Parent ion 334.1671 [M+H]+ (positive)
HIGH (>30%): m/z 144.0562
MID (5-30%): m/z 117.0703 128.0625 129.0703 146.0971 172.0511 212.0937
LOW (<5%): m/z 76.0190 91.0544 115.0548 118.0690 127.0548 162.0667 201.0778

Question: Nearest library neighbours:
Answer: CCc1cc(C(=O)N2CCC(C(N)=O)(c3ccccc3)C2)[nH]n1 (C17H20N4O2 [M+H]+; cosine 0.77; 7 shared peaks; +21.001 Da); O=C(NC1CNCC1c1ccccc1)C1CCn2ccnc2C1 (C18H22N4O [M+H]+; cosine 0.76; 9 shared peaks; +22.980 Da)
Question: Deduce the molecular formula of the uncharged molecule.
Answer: C19H19N5O
Question: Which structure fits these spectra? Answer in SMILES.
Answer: NC1CN(C(=O)c2cc(-n3cccn3)ccn2)CC1c1ccccc1
Question: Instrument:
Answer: Bruker timsTOF Pro 2
Question: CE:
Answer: 40 eV
Question: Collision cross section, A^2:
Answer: 182.9
